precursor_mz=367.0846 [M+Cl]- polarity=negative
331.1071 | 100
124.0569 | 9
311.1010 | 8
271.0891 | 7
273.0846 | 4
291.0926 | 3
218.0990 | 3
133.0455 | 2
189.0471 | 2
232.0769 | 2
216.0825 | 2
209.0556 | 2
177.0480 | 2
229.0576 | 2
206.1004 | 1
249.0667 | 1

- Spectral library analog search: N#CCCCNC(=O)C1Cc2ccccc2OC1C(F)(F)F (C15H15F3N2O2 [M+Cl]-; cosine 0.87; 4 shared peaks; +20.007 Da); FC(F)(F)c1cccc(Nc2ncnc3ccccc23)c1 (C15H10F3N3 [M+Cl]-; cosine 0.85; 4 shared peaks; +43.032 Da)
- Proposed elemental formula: C15H16F4N2O2
- Propose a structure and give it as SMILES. Cc1c(F)cc(C(=O)NCC(F)(F)F)cc1NC(=O)C1CC1C
- What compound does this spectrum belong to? 3-fluoro-4-methyl-5-(2-methylcyclopropaneamido)-N-(2,2,2-trifluoroethyl)benzamide
- Instrument: Bruker timsTOF Pro 2
- Collision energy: 20/40/60 eV combined
- CCS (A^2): 246.0
